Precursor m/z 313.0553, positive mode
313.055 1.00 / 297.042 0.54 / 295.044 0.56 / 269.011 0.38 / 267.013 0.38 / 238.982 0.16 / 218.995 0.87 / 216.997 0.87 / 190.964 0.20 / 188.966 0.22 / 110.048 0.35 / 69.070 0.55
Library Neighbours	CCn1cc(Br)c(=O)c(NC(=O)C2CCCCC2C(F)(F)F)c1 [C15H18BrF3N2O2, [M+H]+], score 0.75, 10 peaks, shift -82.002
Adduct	[M+H]+
Neutral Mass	312.0473
Formula	C13H17BrN2O2
Smiles	CCn1cc(Br)c(=O)c(NC(=O)C2(C)CCC2)c1
Instrument	Bruker timsTOF Pro 2
Collision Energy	20/40/60 eV combined
Ccs	165.6
